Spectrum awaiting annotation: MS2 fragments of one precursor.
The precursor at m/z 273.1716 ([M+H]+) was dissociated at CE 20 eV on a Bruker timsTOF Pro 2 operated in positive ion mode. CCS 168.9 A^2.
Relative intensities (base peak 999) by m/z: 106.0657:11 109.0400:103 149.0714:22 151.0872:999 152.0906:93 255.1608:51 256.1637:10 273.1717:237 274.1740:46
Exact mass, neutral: 272.1637
Precursor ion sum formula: C15H21N4O+
Product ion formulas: 255.1608 C15H19N4+; 151.0872 C8H11N2O+; 109.0400 C5H5N2O+
Which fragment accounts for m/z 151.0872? C8H11N2O+
What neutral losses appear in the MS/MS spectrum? H2O (water) to 255.1608
Neutral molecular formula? C15H20N4O
Determine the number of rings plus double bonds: 8
Anyone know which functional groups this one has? amide, pyridine, pyrazole
Annotation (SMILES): Cc1cccnc1CNC(=O)c1cnn(C(C)C)c1C
